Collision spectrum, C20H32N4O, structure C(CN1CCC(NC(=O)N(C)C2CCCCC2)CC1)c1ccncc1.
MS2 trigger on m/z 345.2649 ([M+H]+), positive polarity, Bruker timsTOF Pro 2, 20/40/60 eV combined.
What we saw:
83.0859(0.53) 96.0814(0.02) 106.0661(0.09) 114.1285(0.15) 139.0874(0.29) 140.1078(0.48) 189.1391(0.08) 209.1652(0.28) 232.1448(0.75) 252.2075(1.00) 345.2649(0.21)
Ion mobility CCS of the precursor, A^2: 184.5
